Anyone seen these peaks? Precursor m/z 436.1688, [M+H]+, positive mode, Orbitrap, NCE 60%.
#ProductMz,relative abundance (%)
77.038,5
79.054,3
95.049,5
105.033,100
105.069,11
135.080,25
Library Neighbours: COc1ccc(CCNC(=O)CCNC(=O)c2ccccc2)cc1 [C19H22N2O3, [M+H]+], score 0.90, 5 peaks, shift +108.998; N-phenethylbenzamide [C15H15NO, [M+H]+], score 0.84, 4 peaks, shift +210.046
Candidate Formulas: C24H25N3O3S (-0.3 ppm), C12H25F4N9S2 (+1.1 ppm), C17H19F6N7 (+2.1 ppm); 91 CHNOPSFCl formulas within 5 ppm
Formula: C24H25N3O3S
Fragments: 135.080 C9H11O+, 105.069 C8H9+, 105.033 C7H5O+, 95.049 C6H7O+, 77.038 C6H5+
Smiles: COc1ccccc1CCNC(=O)C1CCCc2sc(NC(=O)c3ccccc3)nc21
